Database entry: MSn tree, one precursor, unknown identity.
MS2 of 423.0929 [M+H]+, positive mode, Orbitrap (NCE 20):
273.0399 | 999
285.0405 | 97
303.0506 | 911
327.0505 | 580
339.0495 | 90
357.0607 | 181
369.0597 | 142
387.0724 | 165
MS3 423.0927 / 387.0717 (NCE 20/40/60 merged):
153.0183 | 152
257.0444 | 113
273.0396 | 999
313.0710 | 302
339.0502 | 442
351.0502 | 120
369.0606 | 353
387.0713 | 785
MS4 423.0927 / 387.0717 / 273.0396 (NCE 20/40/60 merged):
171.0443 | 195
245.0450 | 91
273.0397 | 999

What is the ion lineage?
C19H19O11+, minus H4O2 gives C19H15O9+, minus C5H6O3 gives C14H9O6+
{"formula": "C19H18O11", "class": "Benzopyrans / 1-benzopyrans", "np_class": "Shikimates and Phenylpropanoids > Xanthones > Plant xanthones", "smiles": "O=c1c2cc(O)c(O)cc2oc2cc(O)c(C3OC(CO)C(O)C(O)C3O)c(O)c12", "name": "Mangiferin", "reported_from": "Mangifera indica, Salacia reticulata, Hypericum sampsonii, Hypericum perforatum, among others"}
